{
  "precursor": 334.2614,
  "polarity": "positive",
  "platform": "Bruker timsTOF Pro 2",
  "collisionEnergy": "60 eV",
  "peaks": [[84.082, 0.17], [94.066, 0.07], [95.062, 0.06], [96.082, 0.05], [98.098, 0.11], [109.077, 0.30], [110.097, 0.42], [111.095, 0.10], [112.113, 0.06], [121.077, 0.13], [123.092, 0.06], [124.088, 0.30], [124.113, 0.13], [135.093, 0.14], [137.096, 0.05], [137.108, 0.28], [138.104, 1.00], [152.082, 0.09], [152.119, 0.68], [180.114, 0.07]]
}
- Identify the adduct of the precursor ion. [M+H]+
- Formula: C18H31N5O
- Compound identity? 2-[4-(pyrrolidin-1-yl)piperidin-1-yl]-N-(1,3,5-trimethyl-1H-pyrazol-4-yl)propanamide
- Deduced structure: Cc1nn(C)c(C)c1NC(=O)C(C)N1CCC(N2CCCC2)CC1
